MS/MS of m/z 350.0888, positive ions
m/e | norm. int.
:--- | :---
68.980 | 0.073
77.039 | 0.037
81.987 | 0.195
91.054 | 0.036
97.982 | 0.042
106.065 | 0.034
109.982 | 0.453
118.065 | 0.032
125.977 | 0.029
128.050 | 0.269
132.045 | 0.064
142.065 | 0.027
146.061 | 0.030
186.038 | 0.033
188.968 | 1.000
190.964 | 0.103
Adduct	[M+H]+
Candidate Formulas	C17H19NO3S2 (+2.5 ppm), C14H21Cl2N3OS (+9.4 ppm), C14H21ClFN3S2 (-9.8 ppm); 97 CHNOPSFCl formulas within 10 ppm
Formula	C17H19NO3S2
Fragments	188.968 C6H5O3S2+, 132.045 C8H6NO+, 128.050 C9H6N+, 109.982 C5H2OS+, 106.065 C7H8N+, 91.054 C7H7+, 81.987 C4H2S+, 77.039 C6H5+
Diagnostic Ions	91.054 = benzyl/tropylium, 77.039 = phenyl
Smiles	CC1CCCN(C(=O)c2csc(S(C)(=O)=O)c2)c2ccccc21
Name	1-(5-methanesulfonylthiophene-3-carbonyl)-5-methyl-2,3,4,5-tetrahydro-1H-1-benzazepine
Instrument	Bruker timsTOF Pro 2
Collision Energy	60 eV
Ccs	177.8
